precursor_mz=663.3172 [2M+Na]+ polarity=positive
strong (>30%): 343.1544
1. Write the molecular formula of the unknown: C19H20N4O
2. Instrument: Bruker timsTOF Pro 2
3. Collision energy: 20 eV
4. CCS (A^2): 260.9
